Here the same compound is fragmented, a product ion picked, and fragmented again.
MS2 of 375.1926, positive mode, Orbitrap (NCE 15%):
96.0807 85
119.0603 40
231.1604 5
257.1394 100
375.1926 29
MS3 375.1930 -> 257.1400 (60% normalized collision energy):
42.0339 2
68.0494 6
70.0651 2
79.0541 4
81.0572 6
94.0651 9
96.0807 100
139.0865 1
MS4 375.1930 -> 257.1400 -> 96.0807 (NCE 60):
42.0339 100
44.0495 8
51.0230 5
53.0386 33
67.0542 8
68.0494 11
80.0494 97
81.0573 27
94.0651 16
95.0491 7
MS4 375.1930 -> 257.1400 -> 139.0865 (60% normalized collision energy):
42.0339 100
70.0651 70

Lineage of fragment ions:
C21H23N6O+ -(C7H6N2)-> C14H17N4O+ -(C8H7N3O)-> C6H10N+
C21H23N6O+ -(C7H6N2)-> C14H17N4O+ -(C7H6N2)-> C7H11N2O+
Adduct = [M+H]+
Formula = C21H22N6O
Name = Glasdegib
Smiles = CN1CCC(NC(=O)Nc2ccc(C#N)cc2)CC1c1nc2ccccc2[nH]1
